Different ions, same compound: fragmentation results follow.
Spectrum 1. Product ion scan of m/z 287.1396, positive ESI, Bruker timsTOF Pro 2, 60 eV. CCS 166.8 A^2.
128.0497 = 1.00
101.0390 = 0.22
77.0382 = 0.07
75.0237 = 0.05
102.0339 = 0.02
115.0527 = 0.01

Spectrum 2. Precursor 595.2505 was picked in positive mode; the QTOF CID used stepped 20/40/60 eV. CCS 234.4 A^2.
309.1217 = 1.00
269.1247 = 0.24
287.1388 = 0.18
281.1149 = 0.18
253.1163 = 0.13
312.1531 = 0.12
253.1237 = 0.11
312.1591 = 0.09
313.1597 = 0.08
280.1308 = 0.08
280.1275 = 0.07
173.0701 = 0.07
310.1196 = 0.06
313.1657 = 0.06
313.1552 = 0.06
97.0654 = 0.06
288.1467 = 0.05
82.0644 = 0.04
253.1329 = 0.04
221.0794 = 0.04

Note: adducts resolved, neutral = 286.1323 from 287.1396 as [M+H]+; 286.1306 from 595.2505 as [2M+Na]+.
Formula: C16H18N2O3
Fragments: from the [M+H]+ precursor, 128.0497 C9H6N+; 77.0382 C6H5+
Smiles: O=C(NCC1(O)CCOCC1)c1nccc2ccccc12
